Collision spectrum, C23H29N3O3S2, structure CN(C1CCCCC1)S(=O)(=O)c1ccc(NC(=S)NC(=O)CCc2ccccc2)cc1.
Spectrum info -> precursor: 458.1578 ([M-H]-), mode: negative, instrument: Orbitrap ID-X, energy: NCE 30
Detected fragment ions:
57.975 Th / 19
148.076 Th / 100
267.115 Th / 17
292.111 Th / 22
399.173 Th / 11
